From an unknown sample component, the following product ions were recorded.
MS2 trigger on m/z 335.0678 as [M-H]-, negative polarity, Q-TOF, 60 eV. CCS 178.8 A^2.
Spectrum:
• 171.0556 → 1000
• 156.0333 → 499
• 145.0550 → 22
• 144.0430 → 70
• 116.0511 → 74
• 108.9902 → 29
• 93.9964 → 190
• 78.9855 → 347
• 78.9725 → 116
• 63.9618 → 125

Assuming [M-H]-, subtracting the adduct gives 335.0678 + 1.0073 = 336.0751 Da for the neutral.
Mass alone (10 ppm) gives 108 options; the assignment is C13H15F3N2O3S, error -1.4 ppm, RDBE 6.
Candidate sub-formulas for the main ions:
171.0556 C10H7N2O-, loss of C3H7F3O2S
116.0511 C8H6N-, loss of C5H8F3NO3S
93.9964 CH4NO2S-, loss of C12H10F3NO
78.9855 CH3O2S-, loss of C12H11F3N2O
78.9725 HNO2S-, loss of C13H13F3NO
63.9618 O2S-, loss of C13H14F3N2O
Candidate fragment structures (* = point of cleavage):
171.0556 *C(=O)Nc1cccc2c1CCN(*)C2
93.9964 *N(*)S(C)(=O)=O
78.9855 *S(C)(=O)=O
Here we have 3,3,3-trifluoro-N-(2-methanesulfonyl-1,2,3,4-tetrahydroisoquinolin-5-yl)propanamide, C13H15F3N2O3S, whose SMILES is CS(=O)(=O)N1CCc2c(cccc2NC(=O)CC(F)(F)F)C1.
